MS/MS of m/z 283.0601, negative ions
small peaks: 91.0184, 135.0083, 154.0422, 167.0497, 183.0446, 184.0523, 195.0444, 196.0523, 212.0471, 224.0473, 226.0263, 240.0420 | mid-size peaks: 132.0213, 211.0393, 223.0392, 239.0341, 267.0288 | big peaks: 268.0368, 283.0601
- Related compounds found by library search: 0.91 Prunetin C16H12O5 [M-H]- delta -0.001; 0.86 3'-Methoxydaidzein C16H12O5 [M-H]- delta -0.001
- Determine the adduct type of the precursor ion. [M-H]-
- Formula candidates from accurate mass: C10H5FN10 (-3.1 ppm), C16H12O5 (-3.9 ppm), C12H8F4N4 (-4.0 ppm), C20H12S (+4.9 ppm); 25 CHNOPSFCl formulas within 5 ppm
- Which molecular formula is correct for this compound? C16H12O5
- Predicted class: Isoflavonoids / O-methylated isoflavonoids
- Assigned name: biochanin A
- Predicted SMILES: COc1ccc(-c2coc3cc(O)cc(O)c3c2=O)cc1
- Organism(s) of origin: Trifolium pratense, Trifolium repens and 73 more
- MS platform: Orbitrap ID-X
- Which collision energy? NCE 20/45/60 merged
